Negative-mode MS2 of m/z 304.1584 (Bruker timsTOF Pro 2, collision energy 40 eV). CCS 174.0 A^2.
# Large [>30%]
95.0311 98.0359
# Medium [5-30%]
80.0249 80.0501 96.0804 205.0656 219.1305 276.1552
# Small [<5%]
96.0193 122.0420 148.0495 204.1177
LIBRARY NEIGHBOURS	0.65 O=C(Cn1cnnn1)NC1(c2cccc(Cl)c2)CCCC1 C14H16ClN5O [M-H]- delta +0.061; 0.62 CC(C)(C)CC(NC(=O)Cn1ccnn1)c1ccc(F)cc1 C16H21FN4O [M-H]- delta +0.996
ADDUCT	[M-H]-
CANDIDATE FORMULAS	C15H20FN5O (+1.6 ppm), C12H21F2N5O2 (-2.1 ppm), C15H28FNS2 (+3.1 ppm); 17 CHNOPSFCl formulas within 10 ppm
FORMULA	C15H20FN5O
NAME	N-[1-(4-fluorophenyl)-3,3-dimethylbutyl]-2-(1H-1,2,3,4-tetrazol-1-yl)acetamide
SMILES	C(CC(C)(C)C)(NC(=O)Cn1cnnn1)c1ccc(F)cc1
